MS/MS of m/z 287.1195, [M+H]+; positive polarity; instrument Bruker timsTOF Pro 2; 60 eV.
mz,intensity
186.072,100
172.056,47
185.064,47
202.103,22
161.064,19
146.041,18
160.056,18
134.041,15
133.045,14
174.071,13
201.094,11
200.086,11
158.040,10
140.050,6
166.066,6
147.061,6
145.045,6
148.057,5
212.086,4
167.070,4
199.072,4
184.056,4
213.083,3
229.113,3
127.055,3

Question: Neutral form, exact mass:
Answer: 286.1118
Question: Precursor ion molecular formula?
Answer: C16H16FN2O2+
Question: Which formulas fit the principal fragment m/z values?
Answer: 186.072 C12H9FN+, 185.064 C12H8FN+, 172.056 C11H7FN+, 161.064 C10H8FN+, 146.041 C9H5FN+
Question: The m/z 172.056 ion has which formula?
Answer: C11H7FN+
Question: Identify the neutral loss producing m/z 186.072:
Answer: C4H7NO2
Question: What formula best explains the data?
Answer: C16H15FN2O2
Question: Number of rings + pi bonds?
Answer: 10
Question: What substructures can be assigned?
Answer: amide; benzene ring; pyridine; aryl fluoride
Question: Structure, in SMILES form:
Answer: C1CC1c1cc(C(=O)NC2COC2)c2cc(F)ccc2n1
